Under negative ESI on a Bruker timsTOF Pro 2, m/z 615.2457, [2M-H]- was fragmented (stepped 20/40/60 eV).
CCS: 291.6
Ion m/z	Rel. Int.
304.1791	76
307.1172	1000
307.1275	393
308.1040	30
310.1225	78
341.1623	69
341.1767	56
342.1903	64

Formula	C17H16N4O2
